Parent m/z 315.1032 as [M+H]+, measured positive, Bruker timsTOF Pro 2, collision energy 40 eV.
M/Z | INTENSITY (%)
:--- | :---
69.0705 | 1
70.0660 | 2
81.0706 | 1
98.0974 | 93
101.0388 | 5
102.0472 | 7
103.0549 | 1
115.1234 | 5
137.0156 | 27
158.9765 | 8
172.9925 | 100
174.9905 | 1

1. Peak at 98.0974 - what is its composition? C6H12N+
2. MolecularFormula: C15H20Cl2N2O
3. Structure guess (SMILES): CC1CC(N)CCN1C(=O)CCc1cccc(Cl)c1Cl
